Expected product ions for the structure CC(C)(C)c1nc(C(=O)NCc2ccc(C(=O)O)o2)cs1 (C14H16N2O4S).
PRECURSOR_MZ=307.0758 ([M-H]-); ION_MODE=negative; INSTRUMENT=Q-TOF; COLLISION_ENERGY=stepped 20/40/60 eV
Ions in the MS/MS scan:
mz 96.0460 abund 3 / mz 120.0442 abund 3 / mz 120.0493 abund 6 / mz 124.0247 abund 12 / mz 124.0369 abund 3 / mz 133.0376 abund 19 / mz 140.0547 abund 3 / mz 151.0107 abund 2 / mz 178.0203 abund 17 / mz 183.0606 abund 76 / mz 223.0547 abund 18 / mz 229.0984 abund 78 / mz 235.0912 abund 17 / mz 235.0960 abund 27 / mz 263.0852 abund 100
